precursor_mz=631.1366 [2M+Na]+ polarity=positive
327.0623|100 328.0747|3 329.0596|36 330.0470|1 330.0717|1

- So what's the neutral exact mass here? 304.0727
- what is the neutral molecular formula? C14H13ClN4O2
- Instrument: Bruker timsTOF Pro 2
- Energy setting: stepped 20/40/60 eV
- Collision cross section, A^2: 249.4
